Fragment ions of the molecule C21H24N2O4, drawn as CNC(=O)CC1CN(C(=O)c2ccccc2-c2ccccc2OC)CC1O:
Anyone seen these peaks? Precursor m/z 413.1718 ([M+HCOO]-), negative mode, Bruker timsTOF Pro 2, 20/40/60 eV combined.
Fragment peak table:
Product m/z | relative abundance [%] | annotation
:--- | :--- | :---
194.0611 | 31 | C13H8NO-
208.0763 | 6 | C14H10NO-
218.0613 | 9 | C15H8NO-
236.0712 | 2 | C15H10NO2-
242.0982 | 3 | 
260.1079 | 18 | C18H14NO-
349.1556 | 4 | C21H21N2O3-
367.1659 | 100 | C21H23N2O4-
CCS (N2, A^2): 206.7
